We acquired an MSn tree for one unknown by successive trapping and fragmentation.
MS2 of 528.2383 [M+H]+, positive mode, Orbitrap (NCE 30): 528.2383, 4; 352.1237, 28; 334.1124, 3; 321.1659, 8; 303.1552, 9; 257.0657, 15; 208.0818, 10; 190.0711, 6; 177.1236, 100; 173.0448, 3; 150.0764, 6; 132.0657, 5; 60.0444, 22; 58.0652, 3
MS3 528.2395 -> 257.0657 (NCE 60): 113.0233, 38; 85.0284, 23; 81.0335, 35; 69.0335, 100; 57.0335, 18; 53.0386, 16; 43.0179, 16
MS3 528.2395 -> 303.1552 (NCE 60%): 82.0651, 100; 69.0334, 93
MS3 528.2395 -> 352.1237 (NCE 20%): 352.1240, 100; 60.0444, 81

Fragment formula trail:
C20H38N3O13+ -(C9H25N3O6)-> C11H13O7+
C20H38N3O13+ -(C7H15NO7)-> C13H23N2O6+
C20H38N3O13+ -(C7H16N2O3)-> C13H22NO10+
Neutral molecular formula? C20H37N3O13. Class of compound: Carbohydrates and carbohydrate conjugates. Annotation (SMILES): CNC1CC(N)C(O)C(OC2OC(CO)C(O)C3OC4(OC(C(N)CO)C(O)C(O)C4O)OC23)C1O. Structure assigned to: hygromycin b. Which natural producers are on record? Streptomyces hygroscopicus.
